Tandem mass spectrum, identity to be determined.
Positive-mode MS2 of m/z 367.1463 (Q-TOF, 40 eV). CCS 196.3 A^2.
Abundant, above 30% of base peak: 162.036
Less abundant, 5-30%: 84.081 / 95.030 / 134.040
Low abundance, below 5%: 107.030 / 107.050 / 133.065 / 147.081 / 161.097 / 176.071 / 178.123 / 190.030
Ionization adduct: [M+H]+
Monoisotopic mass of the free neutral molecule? 366.1380
Report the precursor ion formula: C21H20FN2O3+
Which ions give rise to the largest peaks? 162.036 C9H5FNO+; 134.040 C8H5FN+; 107.050 C7H7O+; 95.030 C6H4F+; 84.081 C5H10N+
Q: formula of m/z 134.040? C8H5FN+
If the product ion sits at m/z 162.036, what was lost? C12H15NO2
Identify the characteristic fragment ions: 84.081 = tetrahydropyridinium (piperidine type)
Deduce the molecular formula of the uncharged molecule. C21H19FN2O3
Degrees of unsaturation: 13
Groups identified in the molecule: amide; phenol; benzene ring; piperidine; aryl fluoride
Predicted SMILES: O=C(c1cc(-c2cccc(F)c2)no1)N1CCC(c2ccc(O)cc2)CC1
Record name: 4-{1-[3-(3-fluorophenyl)-1,2-oxazole-5-carbonyl]piperidin-4-yl}phenol
